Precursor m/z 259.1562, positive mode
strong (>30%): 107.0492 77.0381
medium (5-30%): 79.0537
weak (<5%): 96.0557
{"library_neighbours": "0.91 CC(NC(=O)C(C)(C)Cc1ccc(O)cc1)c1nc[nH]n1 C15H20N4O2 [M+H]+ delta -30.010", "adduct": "[M+H]+", "formula": "C14H18N4O", "rdbe": "8", "smiles": "c12nncn1CCN(Cc1ccc(OCC)cc1)C2", "instrument": "Bruker timsTOF Pro 2", "collision_energy": "60 eV", "ccs": "166.5"}
